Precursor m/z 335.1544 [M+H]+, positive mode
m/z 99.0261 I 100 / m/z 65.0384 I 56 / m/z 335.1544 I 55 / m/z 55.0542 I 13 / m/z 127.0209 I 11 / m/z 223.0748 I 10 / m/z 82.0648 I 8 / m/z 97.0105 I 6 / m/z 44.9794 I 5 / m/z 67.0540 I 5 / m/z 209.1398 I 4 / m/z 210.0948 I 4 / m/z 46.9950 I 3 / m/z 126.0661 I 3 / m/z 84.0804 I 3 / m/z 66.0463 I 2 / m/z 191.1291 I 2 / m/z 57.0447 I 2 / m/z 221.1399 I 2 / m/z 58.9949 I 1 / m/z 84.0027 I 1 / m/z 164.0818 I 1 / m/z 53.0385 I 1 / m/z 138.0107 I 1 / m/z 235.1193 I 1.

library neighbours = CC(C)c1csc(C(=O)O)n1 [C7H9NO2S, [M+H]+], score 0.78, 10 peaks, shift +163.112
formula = C16H22N4O2S
fragments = 127.0209 C6H7OS+, 99.0261 C5H7S+, 97.0105 C5H5S+, 82.0648 C5H8N+, 67.0540 C5H7+, 65.0384 C5H5+, 55.0542 C4H7+, 44.9794 CHS+
smiles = O=C(N1CCC(n2nc(C3CC3)[nH]c2=O)CC1)C12CSC(C1)C2
instrument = Orbitrap ID-X, MSn scans merged into one pseudo-MS2
collision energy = merged NCE 20/40/45/60
